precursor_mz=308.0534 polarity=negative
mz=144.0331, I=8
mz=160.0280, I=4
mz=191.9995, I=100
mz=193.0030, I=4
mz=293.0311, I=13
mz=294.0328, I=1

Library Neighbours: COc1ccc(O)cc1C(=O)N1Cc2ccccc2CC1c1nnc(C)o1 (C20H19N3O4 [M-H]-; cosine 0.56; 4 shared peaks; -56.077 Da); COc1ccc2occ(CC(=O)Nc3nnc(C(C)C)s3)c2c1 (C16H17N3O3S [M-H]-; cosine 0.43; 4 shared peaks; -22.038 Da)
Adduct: [M-H]-
Formula: C13H15N3O2S2
Precursor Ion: C13H14N3O2S2-
Fragments: 293.0311 C12H11N3O2S2-
Rdbe: 8
Smiles: CC(C)c1nsc(NC(=O)c2ccc(S(C)=O)cc2)n1
Instrument: Bruker timsTOF Pro 2
Collision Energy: 40 eV
Ccs: 177.2
